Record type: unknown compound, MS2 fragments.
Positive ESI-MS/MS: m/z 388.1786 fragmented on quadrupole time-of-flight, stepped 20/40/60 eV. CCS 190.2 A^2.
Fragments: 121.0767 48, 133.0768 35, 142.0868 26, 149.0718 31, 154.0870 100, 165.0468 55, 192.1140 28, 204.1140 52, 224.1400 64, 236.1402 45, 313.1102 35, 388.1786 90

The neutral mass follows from [M+H]+ as 388.1786 - 1.0073 = 387.1713 Da.
Formula: C19H22FN5O3, +1.7 ppm, RDBE 11 (one of 79 candidates at 10 ppm).
What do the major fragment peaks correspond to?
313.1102 C16H14FN4O2+, loss of C3H9NO
165.0468 C8H6FN2O+, loss of C11H17N3O2
142.0868 C7H12NO2+, loss of C12H11FN4O
Answer: C19H22FN5O3, COCCN1C(=O)CC(CNc2nc3cc(F)ccc3o2)C1c1cnn(C)c1
